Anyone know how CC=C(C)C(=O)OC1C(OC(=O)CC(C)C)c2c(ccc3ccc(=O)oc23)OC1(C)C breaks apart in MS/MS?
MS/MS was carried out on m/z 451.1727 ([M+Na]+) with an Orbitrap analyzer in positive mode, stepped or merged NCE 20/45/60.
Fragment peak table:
451.173(999) [C24H28NaO7+]
83.049(960) [C5H7O+]
55.054(785) [C4H7+]
227.070(369) [C14H11O3+]
327.123(131) [C19H19O5+]
349.105(48) [C19H18NaO5+]
215.070(40) [C13H11O3+]
199.075(32) [C13H11O2+]
175.039(25) [C10H7O3+]
